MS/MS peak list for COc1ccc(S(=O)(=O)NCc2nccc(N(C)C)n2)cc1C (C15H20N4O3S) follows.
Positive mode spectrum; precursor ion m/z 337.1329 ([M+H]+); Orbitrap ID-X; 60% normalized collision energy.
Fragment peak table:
91.0540 100%
109.0646 22%
124.0869 27%
137.0598 30%
137.0822 20%
139.0754 23%
149.0710 26%
151.0979 36%
